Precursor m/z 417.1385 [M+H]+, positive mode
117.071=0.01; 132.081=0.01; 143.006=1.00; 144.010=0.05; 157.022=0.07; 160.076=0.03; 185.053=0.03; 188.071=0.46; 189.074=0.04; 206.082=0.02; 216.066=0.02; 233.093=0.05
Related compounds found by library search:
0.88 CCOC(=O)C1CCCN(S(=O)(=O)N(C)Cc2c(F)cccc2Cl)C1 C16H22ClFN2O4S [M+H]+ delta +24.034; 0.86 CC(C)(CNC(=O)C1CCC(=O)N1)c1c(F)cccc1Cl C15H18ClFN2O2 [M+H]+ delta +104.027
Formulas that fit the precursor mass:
C19H23ClF2N2O4 (-0.5 ppm), C24H26Cl2O2 (+0.6 ppm), C21H27Cl2FO3 (-2.2 ppm), C22H22ClFN2O3 (+2.2 ppm), C13H25ClF4N2O6 (-6.0 ppm); 201 CHNOPSFCl formulas within 10 ppm
Q: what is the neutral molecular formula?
C22H22ClFN2O3
Major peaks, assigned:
233.093 C12H13N2O3+; 185.053 C10H11ClF+; 143.006 C7H5ClF+
Top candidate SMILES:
c1c(Cl)ccc(C(NC(=O)c2[nH]c3c(OC)cccc3c(=O)c2C)C(C)C)c1F
Which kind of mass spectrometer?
Bruker timsTOF Pro 2
Energy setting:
40 eV
Collision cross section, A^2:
200.9
